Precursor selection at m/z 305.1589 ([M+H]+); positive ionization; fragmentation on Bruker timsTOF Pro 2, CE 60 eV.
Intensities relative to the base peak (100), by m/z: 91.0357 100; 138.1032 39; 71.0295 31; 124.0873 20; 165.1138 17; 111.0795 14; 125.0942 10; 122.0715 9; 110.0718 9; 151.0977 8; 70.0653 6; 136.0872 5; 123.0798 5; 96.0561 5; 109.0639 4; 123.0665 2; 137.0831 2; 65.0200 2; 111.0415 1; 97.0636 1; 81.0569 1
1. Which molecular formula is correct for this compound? C13H19F3N4O
2. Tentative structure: CC(C)(C(=O)N1CCn2c(nnc2C(C)C)C1)C(F)(F)F
3. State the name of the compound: 3,3,3-trifluoro-2,2-dimethyl-1-[3-(propan-2-yl)-5H,6H,7H,8H-[1,2,4]triazolo[4,3-a]pyrazin-7-yl]propan-1-one
